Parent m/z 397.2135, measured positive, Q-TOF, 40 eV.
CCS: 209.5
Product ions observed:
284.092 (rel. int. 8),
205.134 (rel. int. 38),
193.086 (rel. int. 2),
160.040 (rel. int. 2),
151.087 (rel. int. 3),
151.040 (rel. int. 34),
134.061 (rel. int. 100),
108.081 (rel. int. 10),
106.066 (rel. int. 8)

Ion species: [M+H]+
Mass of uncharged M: 396.2049
Which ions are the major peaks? 284.092 C16H14NO4+, 205.134 C12H17N2O+, 151.040 C8H7O3+, 134.061 C8H8NO+, 108.081 C7H10N+
Peak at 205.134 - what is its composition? C12H17N2O+
Anyone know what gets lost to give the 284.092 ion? C7H15N
Formula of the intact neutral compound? C23H28N2O4
How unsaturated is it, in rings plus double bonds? 11
Elucidated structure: COc1ccc(C(=O)Nc2cc(C(=O)NCC3CC3)ccc2C)c(OC(C)C)c1
Putative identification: N-{5-[(cyclopropylmethyl)carbamoyl]-2-methylphenyl}-4-methoxy-2-(propan-2-yloxy)benzamide
